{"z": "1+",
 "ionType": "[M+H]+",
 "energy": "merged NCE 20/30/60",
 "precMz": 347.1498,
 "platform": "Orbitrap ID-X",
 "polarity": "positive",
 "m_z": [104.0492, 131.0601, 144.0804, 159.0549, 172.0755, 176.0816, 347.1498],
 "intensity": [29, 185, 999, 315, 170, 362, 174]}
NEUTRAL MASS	346.1430
PRECURSOR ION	C20H19N4O2+
FRAGMENTS	176.0816 C9H10N3O+; 172.0755 C11H10NO+; 159.0549 C9H7N2O+; 144.0804 C10H10N+; 131.0601 C8H7N2+
FORMULA	C20H18N4O2
RDBE	14
GROUPS	amide; benzene ring; indole; furan
SMILES	Cn1cc(CC(=O)NCc2nccnc2-c2ccco2)c2ccccc21
